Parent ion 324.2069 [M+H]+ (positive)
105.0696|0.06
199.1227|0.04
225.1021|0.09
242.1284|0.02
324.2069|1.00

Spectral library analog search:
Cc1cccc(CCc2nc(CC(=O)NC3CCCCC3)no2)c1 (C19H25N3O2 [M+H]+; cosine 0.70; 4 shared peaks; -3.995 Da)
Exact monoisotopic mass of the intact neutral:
323.1998
Molecular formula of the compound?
C20H25N3O
SMILES:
O=C(Nc1cccc(CCc2ccccn2)c1)NC1CCCCC1
Instrument:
Orbitrap ID-X
Which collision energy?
NCE 20%
